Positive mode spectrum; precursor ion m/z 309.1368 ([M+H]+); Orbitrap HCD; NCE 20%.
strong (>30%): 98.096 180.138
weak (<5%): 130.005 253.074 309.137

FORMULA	C16H21ClN2O2
SMILES	O=C(CC1CC1)N1CCC(COc2ccncc2Cl)CC1
